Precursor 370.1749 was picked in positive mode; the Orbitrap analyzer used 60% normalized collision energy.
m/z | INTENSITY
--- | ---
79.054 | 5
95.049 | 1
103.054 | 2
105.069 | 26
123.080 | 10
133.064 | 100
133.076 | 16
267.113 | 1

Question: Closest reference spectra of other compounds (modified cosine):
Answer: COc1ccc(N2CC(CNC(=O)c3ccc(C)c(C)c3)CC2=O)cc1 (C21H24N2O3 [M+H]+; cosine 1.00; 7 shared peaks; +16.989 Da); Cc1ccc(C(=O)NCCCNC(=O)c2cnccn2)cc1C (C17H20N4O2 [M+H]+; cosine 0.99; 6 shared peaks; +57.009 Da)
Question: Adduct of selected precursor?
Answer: [M+H]+
Question: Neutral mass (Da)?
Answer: 369.1689
Question: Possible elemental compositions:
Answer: C14H28ClN3O6 (+2.6 ppm), C20H23N3O4 (-3.3 ppm), C12H25ClFN7O3 (-4.1 ppm), C8H20F5N9O2 (+4.4 ppm); 35 CHNOPSFCl formulas within 5 ppm
Question: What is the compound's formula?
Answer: C20H23N3O4
Question: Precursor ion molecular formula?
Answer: C20H24N3O4+
Question: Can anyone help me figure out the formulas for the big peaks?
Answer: 133.076 C8H9N2+; 133.064 C9H9O+; 105.069 C8H9+
Question: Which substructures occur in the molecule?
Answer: amide; benzene ring; pyridine; morpholine
Question: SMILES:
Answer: Cc1ccc(C(=O)Nc2cc(C(=O)N3CCOCC3)cn(C)c2=O)cc1C
